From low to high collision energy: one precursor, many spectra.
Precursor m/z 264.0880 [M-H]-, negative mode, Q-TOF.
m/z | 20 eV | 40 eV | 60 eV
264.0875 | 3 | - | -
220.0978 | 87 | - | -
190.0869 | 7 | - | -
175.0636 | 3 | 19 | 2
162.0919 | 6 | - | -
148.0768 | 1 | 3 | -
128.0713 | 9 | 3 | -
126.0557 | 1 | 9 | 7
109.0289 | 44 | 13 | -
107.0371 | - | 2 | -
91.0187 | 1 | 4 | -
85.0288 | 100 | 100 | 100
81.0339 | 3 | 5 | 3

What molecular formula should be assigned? C13H15NO5. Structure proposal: O=C(O)C1(C(=O)N2CCOC(c3ccco3)C2)CC1.
